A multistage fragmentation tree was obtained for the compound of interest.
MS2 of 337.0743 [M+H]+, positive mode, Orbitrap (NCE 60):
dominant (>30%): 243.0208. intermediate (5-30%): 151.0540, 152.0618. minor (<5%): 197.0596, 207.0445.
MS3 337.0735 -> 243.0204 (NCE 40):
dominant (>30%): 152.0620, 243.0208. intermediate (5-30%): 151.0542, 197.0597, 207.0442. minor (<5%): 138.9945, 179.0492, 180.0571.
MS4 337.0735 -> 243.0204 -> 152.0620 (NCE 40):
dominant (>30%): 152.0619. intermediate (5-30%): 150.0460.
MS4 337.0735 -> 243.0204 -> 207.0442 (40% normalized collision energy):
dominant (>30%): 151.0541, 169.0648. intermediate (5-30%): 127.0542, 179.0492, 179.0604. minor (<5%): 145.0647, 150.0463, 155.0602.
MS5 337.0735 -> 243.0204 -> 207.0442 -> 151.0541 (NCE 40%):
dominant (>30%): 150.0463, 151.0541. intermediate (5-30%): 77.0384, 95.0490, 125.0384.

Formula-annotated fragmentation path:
C19H14ClN2O2+ -(C5H6N2)-> C14H8ClO2+ -(C2ClO2)-> C12H8+
C19H14ClN2O2+ -(C5H6N2)-> C14H8ClO2+ -(ClH)-> C14H7O2+ -(C2O2)-> C12H7+
1. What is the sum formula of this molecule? C19H13ClN2O2
2. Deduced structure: O=C(Nc1ccncc1)c1ccccc1C(=O)c1ccc(Cl)cc1
